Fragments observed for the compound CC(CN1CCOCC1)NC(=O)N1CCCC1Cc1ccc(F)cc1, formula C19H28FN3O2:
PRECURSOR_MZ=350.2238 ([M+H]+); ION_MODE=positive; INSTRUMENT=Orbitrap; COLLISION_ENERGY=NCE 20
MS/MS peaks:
m/z:171.1125; ab:1000; annotation:C8H15N2O2+ / m/z:180.1179; ab:348; annotation:C11H15FN+ / m/z:263.1552; ab:495; annotation:C15H20FN2O+ / m/z:350.2232; ab:527; annotation:C19H29FN3O2+
